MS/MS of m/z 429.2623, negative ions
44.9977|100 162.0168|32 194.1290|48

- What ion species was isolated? [M+HCOO]-
- Which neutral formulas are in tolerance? C21H32N6O (+0.9 ppm), C17H37FN2O6 (+1.4 ppm), C26H34F2 (+3.2 ppm), C16H32F4N6 (+4.3 ppm); 14 CHNOPSFCl formulas within 5 ppm
- Write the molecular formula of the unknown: C21H32N6O
- Note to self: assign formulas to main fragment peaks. 194.1290 C10H16N3O-
- SMILES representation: CCc1cc(N2CCCC(Nc3cc(COC)nc(C(C)(C)C)n3)C2)ncn1
- Which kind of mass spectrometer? Orbitrap ID-X
- Energy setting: NCE 60%
